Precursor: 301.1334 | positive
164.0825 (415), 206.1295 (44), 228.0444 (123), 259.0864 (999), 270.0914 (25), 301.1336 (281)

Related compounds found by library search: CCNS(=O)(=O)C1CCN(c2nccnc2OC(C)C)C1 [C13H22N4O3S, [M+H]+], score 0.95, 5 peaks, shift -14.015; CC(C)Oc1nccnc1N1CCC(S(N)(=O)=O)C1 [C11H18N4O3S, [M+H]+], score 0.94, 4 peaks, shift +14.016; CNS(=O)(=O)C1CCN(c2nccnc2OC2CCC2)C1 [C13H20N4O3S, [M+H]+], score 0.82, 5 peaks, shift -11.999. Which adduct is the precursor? [M+H]+. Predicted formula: C12H20N4O3S. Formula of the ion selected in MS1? C12H21N4O3S+. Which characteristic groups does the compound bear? sulfonamide; pyrrolidine. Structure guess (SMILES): CNS(=O)(=O)C1CCN(c2nccnc2OC(C)C)C1. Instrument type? Bruker timsTOF Pro 2. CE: 20 eV. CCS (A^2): 164.4.
